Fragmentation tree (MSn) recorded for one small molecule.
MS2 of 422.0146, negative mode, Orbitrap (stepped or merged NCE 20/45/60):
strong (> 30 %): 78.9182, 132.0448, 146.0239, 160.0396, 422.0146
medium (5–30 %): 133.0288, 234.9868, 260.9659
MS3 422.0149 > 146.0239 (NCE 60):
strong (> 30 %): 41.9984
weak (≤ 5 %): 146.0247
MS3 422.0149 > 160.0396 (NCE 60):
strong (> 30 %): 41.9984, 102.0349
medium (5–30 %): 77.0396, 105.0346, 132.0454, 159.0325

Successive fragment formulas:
C20H13BrN3O3- -(C12H9BrN2O)-> C8H4NO2-
C20H13BrN3O3- -(C11H7BrN2O)-> C9H6NO2-
Q: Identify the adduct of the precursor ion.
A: [M-H]-
Q: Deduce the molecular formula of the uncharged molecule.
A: C20H14BrN3O3
Q: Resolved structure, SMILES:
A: Cc1cc(NC(=O)CN2C(=O)c3ccccc3C2=O)c2cc(Br)ccc2n1
